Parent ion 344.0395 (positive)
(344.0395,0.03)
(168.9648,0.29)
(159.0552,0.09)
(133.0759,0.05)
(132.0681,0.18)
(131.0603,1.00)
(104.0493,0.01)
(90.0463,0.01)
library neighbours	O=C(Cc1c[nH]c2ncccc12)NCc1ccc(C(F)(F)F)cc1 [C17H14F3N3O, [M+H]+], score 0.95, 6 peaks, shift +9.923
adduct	[M+H]+
formula	C16H14BrN3O
fragments	168.9648 C7H6Br+; 132.0681 C8H8N2+; 131.0603 C8H7N2+
smiles	c1(CNC(=O)Cc2c[nH]c3ncccc23)cccc(Br)c1
name	N-[(3-BROMOPHENYL)METHYL]-2-{1H-PYRROLO[2,3-B]PYRIDIN-3-YL}ACETAMIDE
instrument	Orbitrap ID-X
collision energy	NCE 60%
